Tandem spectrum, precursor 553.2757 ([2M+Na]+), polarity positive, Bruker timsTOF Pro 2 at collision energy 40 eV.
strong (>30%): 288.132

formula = C13H19N3O3
precursor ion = C26H38N6NaO6+
fragments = 288.132 C13H19N3NaO3+
rdbe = 6
